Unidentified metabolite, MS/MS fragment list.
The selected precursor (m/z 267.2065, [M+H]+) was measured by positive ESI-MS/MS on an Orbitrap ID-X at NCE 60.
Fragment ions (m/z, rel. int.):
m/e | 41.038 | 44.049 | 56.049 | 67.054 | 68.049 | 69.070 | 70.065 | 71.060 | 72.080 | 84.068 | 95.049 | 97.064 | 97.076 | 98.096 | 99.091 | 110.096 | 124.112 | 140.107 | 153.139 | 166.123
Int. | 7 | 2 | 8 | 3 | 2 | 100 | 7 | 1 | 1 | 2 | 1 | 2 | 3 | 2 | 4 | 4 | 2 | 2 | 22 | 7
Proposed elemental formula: C15H26N2O2. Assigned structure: O=C(C1CCCC1)N1CCN(CC(O)C2CC2)CC1.
